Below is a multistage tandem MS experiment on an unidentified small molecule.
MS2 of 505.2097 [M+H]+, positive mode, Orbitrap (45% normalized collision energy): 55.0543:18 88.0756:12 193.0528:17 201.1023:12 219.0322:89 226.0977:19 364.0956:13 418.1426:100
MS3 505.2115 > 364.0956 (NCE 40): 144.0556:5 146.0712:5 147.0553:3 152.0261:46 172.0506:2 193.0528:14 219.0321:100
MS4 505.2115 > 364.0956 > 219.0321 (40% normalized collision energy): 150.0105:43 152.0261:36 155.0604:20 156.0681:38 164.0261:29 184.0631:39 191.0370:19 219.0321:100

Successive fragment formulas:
C27H30ClN6O2+ -(C8H15NO)-> C19H15ClN5O+ -(C8H7N3)-> C11H8ClN2O+
formula	C27H29ClN6O2
class	Benzene and substituted derivatives / Anilides
smiles	Cc1c(C(=O)Nc2ccc(N3CCC(N4CCOCC4)CC3)c(C#N)c2)cnn1-c1ccc(Cl)cc1
